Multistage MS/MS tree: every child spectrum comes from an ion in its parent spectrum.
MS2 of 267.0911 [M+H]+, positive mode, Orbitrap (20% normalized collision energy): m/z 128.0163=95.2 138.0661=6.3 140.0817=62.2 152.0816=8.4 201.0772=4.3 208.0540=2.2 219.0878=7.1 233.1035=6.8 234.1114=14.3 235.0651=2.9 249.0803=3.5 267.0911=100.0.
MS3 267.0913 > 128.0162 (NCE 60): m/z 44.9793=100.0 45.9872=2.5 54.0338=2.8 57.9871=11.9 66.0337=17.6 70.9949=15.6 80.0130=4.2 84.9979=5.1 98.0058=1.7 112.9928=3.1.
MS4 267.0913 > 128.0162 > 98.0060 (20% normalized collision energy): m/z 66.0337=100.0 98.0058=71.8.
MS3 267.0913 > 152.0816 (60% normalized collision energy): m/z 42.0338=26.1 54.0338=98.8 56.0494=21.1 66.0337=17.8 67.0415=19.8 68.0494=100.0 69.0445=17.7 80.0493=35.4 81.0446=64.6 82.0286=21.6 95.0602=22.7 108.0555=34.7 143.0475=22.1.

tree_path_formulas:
C11H15N4O2S+ -(C6H9N3O)-> C5H6NOS+ -(CH2O)-> C4H4NS+
C11H15N4O2S+ -(C4H5NOS)-> C7H10N3O+
FORMULA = C11H14N4O2S
SMILES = COc1cc(CN(C)c2nccc(CO)n2)sn1
